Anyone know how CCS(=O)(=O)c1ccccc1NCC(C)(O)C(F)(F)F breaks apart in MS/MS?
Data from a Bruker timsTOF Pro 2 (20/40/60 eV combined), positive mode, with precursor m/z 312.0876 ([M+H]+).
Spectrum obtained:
Big peaks: 312.088 [C12H17F3NO3S+]. Mid-size peaks: 93.058	106.066 [C7H8N+]	124.022	140.017	162.072	208.023	274.072.
CCS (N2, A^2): 160.2
